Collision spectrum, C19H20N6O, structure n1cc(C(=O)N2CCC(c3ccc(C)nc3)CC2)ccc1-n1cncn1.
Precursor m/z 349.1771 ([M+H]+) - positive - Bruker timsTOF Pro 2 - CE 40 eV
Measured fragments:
106.0653 | 2 C7H8N+; 120.0815 | 6 C8H10N+; 132.0815 | 2 C9H10N+; 134.0973 | 100 C9H12N+; 146.0358 | 17; 148.0509 | 3; 173.0465 | 50 C8H5N4O+; 175.0618 | 5 C8H7N4O+; 175.1242 | 3 C11H15N2+; 177.1397 | 2 C11H17N2+; 322.1668 | 31; 349.1775 | 34 C19H21N6O+
CCS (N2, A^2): 197.7
